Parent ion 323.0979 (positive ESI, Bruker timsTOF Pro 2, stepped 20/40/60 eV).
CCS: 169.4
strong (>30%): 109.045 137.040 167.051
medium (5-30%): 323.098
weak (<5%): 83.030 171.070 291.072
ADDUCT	[M+H]+
CANDIDATE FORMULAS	C14H15FN4O2S (+2.0 ppm), C8H18Cl2F2N6O (+5.9 ppm), C11H19N2O7P (-7.3 ppm), C17H17F2O2P (-8.7 ppm); 72 CHNOPSFCl formulas within 10 ppm
FORMULA	C14H15FN4O2S
DIAGNOSTIC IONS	109.045 = fluorobenzyl
SMILES	COC(=O)c1cc(F)ccc1CSc1nnc(N)n1C1CC1
NAME	methyl 2-{[(5-amino-4-cyclopropyl-4H-1,2,4-triazol-3-yl)sulfanyl]methyl}-5-fluorobenzoate
